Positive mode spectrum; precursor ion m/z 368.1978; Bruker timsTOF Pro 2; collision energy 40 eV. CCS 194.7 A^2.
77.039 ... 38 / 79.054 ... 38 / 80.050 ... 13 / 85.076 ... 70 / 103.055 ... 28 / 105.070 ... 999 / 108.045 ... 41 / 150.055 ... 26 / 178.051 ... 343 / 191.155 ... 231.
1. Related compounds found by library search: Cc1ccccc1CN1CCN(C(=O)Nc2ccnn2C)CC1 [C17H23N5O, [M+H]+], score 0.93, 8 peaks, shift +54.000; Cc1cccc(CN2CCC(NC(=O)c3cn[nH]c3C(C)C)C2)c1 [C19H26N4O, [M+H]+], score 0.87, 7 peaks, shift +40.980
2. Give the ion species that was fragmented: [M+H]+
3. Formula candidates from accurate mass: C11H26FN9O2S (-2.4 ppm), C21H25N3O3 (+2.5 ppm), C11H23F2N9O3 (+3.6 ppm), C13H29N5O5S (+4.3 ppm), C17H29F3NO2P (+4.7 ppm); 47 CHNOPSFCl formulas within 10 ppm
4. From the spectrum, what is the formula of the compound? C21H25N3O3
5. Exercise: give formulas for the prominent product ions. 191.155 C12H19N2+; 178.051 C9H8NO3+; 108.045 C6H6NO+; 105.070 C8H9+; 85.076 C4H9N2+; 79.054 C6H7+; 77.039 C6H5+
6. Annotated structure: CC(=O)Nc1ccc(O)c(C(=O)N2CCN(Cc3cccc(C)c3)CC2)c1
